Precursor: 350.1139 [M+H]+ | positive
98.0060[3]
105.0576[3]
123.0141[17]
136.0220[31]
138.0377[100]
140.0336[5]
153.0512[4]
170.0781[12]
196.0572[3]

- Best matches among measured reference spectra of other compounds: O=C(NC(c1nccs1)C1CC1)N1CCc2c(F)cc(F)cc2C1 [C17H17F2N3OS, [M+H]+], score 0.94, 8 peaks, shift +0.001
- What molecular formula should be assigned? C17H17F2N3OS
- Which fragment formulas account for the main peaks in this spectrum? 196.0572 C10H8F2NO+, 170.0781 C9H10F2N+, 153.0512 C9H7F2+, 138.0377 C7H8NS+, 136.0220 C7H6NS+, 123.0141 C6H5NS+, 98.0060 C4H4NS+
- Propose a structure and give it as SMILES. c1(F)ccc(F)c2c1CCN(C(=O)NC(c1nccs1)C1CC1)C2
- Instrument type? Bruker timsTOF Pro 2
- Collision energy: 40 eV
- CCS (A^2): 178.9
